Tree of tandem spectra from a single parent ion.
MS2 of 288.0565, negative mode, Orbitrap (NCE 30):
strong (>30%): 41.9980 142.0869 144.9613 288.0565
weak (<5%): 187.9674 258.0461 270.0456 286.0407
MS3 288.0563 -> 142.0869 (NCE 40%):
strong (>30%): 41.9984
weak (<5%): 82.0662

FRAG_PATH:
C13H16Cl2NO2- -(C6H4Cl2)-> C7H12NO2-
- Ionized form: [M-H]-
- Write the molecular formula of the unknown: C13H17Cl2NO2
- Inferred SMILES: CC(C)CC(CO)NC(=O)c1cc(Cl)cc(Cl)c1
